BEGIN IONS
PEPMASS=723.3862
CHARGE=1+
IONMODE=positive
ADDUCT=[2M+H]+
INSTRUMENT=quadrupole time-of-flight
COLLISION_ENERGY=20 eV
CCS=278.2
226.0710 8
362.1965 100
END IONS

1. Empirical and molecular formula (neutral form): C20H27NO5
2. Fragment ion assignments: 362.1965 C20H28NO5+, 226.0710 C10H12NO5+
3. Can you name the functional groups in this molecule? ester, amide, methoxy, benzene ring
4. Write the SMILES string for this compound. COc1cc(C(=O)OC2CC3CC(C2C)C3(C)C)ccc1OCC(N)=O
